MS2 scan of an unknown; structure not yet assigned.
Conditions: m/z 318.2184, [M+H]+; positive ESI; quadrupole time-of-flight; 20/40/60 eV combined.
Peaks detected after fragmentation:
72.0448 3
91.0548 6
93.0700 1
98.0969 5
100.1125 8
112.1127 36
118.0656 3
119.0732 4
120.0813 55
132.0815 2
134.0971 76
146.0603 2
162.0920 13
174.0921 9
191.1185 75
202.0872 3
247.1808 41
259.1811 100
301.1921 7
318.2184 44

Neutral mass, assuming [M+H]+: 318.2184 - 1.0073 = 317.2111 Da.
Accurate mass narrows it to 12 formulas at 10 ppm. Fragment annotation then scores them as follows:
C11H27N9S +0.3 ppm, 45%
C18H27N3O2 +2.5 ppm, 100%
C13H28ClN7 +5.2 ppm, 57%
C11H24FN9O +7.4 ppm, 75%
Fragment-based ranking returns C18H27N3O2; error = +2.5 ppm, RDBE = 7.
My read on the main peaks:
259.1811 C16H23N2O+, loss of C2H5NO
247.1808 C15H23N2O+, loss of C3H5NO
191.1185 C11H15N2O+, loss of C7H13NO
174.0921 C11H12NO+, loss of C7H16N2O
162.0920 C10H12NO+, loss of C8H16N2O
134.0971 C9H12N+, loss of C9H16N2O2
120.0813 C8H10N+, loss of C10H18N2O2
112.1127 C7H14N+, loss of C11H14N2O2
100.1125 C6H14N+, loss of C12H14N2O2
Correct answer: Cc1cccc(N(CCC(N)=O)CC(=O)N2CCC(C)CC2)c1 with formula C18H27N3O2
